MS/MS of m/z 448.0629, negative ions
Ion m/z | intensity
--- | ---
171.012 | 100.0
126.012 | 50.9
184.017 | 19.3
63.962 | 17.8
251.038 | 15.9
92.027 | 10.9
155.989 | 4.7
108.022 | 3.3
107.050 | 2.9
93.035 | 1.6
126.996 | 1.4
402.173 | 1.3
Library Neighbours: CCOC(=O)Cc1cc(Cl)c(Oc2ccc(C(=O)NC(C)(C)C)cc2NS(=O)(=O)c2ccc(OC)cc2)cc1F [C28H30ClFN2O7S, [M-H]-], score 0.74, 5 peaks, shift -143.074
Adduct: [M-H]-
Formula: C21H20ClNO6S
Groups: amide, sulfone, methoxy, benzene ring, furan, aryl chloride
Smiles: COc1ccc(S(=O)(=O)C(CNC(=O)COc2ccc(Cl)cc2)c2ccco2)cc1
Instrument: Orbitrap ID-X, MSn scans merged into one pseudo-MS2
Collision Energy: stepped or merged NCE 15/20/40/60
